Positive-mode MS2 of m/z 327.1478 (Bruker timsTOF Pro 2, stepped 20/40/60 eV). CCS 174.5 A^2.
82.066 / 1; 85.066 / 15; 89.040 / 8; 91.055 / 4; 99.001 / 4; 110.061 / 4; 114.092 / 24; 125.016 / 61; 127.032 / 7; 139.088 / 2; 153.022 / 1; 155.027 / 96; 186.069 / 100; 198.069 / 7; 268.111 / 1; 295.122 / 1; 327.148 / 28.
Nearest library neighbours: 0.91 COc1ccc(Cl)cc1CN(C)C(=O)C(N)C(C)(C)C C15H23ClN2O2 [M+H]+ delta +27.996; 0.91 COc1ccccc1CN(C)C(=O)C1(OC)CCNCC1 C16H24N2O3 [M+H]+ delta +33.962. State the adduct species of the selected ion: [M+H]+. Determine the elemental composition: C16H23ClN2O3. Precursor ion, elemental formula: C16H24ClN2O3+. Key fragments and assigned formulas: 186.069 C9H13ClNO+, 155.027 C8H8ClO+, 125.016 C7H6Cl+, 114.092 C6H12NO+, 85.066 C5H9O+. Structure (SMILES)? C(=O)(N(C)Cc1cc(Cl)ccc1OC)C1(OC)CCNCC1.
